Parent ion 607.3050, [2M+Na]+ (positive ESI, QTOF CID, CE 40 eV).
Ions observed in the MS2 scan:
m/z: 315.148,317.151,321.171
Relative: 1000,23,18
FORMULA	C19H20N2O
